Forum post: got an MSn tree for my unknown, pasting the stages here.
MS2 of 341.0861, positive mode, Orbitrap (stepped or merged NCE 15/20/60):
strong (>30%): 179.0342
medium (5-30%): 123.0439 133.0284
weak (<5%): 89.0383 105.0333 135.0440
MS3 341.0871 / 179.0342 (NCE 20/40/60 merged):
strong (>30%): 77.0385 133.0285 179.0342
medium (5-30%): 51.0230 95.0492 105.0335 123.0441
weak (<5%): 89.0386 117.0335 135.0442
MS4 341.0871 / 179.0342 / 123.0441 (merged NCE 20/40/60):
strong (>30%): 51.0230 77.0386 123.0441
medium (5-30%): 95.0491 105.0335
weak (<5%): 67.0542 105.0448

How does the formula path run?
C15H17O9+, minus C6H10O5 gives C9H7O4+, minus C2O2 gives C7H7O2+
{"adduct": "[M+H]+", "formula": "C15H16O9", "class": "Coumarin glycosides", "smiles": "O=c1ccc2ccc(O)c(OC3OC(CO)C(O)C(O)C3O)c2o1", "name": "Daphnetin-8-glucoside", "main_family": "Thymelaeaceae"}
